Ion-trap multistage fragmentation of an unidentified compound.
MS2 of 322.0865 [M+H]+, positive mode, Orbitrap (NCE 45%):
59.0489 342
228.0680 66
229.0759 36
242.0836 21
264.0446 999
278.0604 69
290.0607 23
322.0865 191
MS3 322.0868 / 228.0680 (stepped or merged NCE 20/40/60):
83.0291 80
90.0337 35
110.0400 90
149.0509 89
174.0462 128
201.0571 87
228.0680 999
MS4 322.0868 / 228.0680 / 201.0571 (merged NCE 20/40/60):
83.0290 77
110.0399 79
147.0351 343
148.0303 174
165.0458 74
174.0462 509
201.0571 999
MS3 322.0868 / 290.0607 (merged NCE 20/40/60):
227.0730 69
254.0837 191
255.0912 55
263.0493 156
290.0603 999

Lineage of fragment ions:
C14H14ClFN5O+, minus C3H7ClO gives C11H7FN5+, minus CHN gives C10H6FN4+
C14H14ClFN5O+, minus CH4O gives C13H10ClFN5+
Formula: C14H13ClFN5O
Smiles: COCCn1cnc2c(Nc3ccc(Cl)c(F)c3)ncnc21
